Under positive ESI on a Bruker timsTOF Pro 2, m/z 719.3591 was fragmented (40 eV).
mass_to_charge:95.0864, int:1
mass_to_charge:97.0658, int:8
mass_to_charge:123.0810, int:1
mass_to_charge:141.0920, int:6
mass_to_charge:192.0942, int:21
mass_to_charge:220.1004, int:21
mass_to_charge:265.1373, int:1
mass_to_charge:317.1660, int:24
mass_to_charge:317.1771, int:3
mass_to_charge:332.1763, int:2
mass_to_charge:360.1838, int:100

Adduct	[2M+H]+
Formula	C18H22FN5O2
Precursor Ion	C36H45F2N10O4+
Smiles	O=C(CCC1CCCOC1)Nc1cc(-n2nnnc2C2CC2)ccc1F
